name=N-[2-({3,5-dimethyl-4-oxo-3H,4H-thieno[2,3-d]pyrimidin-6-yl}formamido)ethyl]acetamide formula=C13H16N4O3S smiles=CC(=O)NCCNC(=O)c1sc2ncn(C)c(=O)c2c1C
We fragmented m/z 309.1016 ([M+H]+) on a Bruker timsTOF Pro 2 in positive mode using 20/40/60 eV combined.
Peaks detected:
85.0763 -> I=6 (C4H9N2+); 110.0065 -> I=4; 122.0065 -> I=4; 135.0558 -> I=3; 138.0013 -> I=10
179.0279 -> I=15 (C8H7N2OS+); 181.0432 -> I=5 (C8H9N2OS+); 207.0231 -> I=100 (C9H7N2O2S+); 209.0203 -> I=6; 250.0656 -> I=3 (C11H12N3O2S+)
Collision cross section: 170.8
